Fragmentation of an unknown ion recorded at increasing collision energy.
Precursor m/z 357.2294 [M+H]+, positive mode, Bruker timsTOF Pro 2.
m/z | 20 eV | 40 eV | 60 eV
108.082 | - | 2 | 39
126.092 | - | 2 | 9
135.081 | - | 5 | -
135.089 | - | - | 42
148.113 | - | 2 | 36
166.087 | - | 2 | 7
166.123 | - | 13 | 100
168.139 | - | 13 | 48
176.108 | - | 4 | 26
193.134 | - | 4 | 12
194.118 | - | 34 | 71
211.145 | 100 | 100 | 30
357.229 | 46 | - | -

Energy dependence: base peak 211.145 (C11H19N2O2+) at low CE -> 166.123 (C10H16NO+) at high CE.
Fragments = 211.145 C11H19N2O2+; 194.118 C11H16NO2+; 193.134 C11H17N2O+; 176.108 C11H14NO+; 168.139 C10H18NO+; 166.123 C10H16NO+; 148.113 C10H14N+; 108.082 C7H10N+
Formula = C20H28N4O2
Smiles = Cn1c(CCN2CCC(C3OCCC3C(N)=O)CC2)nc2ccccc21
